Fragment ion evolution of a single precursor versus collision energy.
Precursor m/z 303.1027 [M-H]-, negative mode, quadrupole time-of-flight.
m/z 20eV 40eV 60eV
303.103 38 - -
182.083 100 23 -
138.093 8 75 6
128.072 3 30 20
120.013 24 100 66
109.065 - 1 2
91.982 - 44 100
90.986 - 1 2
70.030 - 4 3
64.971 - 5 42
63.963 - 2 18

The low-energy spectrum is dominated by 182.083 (C9H12NO3-), the high-energy spectrum by 91.982 (CH2NO2S-).
Formula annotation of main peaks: 182.083 C9H12NO3-, 138.093 C8H12NO-, 128.072 C6H10NO2-, 120.013 C3H6NO2S-, 91.982 CH2NO2S-, 64.971 HO2S-, 63.963 O2S-
Empirical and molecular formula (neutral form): C12H20N2O5S
Output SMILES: OC(=O)C1CCCN(C(=O)CCN2CCCS2(=O)=O)C1
